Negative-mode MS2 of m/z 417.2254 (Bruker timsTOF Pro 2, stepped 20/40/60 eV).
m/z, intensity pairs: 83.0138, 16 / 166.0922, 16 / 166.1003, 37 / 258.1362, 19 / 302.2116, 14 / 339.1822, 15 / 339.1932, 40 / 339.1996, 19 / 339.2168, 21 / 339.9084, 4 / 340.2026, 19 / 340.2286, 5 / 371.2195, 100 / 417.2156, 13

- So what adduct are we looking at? [M+HCOO]-
- Possible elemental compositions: C19H28N6O2 (-0.5 ppm), C14H31F3N6S (-3.0 ppm), C19H30F6 (+5.4 ppm), C11H29FN8O5 (+7.3 ppm), C18H35ClF2O3 (+7.8 ppm); 42 CHNOPSFCl formulas within 10 ppm
- Determine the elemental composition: C19H28N6O2
- What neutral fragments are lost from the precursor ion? CH2O2 (formic acid from the adduct) to 371.2195
- Which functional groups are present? amide; methoxy; pyrrolidine; pyrazole; pyrimidine
- SMILES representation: CCCn1ncc(C(=O)NCC2CC(OC)CN2c2cc(C)ncn2)c1C
